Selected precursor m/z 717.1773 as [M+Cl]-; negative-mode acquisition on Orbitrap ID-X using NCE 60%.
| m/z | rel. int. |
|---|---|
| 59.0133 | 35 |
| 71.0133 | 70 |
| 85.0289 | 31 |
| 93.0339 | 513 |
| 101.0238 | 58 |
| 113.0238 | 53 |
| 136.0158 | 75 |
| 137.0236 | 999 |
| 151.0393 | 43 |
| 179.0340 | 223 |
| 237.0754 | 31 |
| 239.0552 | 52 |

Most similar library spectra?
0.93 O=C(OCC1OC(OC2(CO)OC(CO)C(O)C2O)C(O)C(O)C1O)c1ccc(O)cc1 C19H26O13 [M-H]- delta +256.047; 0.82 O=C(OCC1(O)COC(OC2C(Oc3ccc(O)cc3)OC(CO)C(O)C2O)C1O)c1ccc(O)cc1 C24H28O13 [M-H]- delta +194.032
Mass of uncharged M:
682.2109
MolecularFormula:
C31H38O17
What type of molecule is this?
Phenylpropanoids and polyketides > Cinnamic acids and derivatives > Hydroxycinnamic acids and derivatives
Write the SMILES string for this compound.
COc1cc(C=CC(=O)OC2C(O)C(CO)OC2(CO)OC2OC(COC(=O)c3ccc(O)cc3)C(O)C(O)C2O)cc(OC)c1OC
What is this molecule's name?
Tenuifoliside A
